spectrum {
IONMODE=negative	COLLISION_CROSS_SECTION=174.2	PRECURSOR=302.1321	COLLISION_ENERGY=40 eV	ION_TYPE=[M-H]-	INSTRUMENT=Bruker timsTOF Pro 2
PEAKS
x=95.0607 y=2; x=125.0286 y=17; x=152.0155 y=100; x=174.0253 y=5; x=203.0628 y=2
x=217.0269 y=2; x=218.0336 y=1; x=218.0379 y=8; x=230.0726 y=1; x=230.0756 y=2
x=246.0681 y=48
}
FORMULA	C16H18FN3O2
GROUPS	amide, benzene ring, pyrazole, aryl fluoride
SMILES	CCn1cc(C(=O)Nc2ccc(F)cc2OCC2CC2)cn1
